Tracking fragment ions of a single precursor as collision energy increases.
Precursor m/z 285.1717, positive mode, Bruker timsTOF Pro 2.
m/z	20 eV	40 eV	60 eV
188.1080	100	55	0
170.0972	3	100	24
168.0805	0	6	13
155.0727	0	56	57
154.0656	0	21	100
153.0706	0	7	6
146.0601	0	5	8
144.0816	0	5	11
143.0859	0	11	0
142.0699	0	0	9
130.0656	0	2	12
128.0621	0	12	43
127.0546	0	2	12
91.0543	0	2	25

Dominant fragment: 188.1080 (C12H14NO+) at low energy, 154.0656 (C11H8N+) at high energy.
{"adduct": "[M+H]+", "formula": "C16H20N4O", "smiles": "c1cc(C)cc(C(=O)Nc2cc(C)n[nH]2)c1N1CCCC1"}
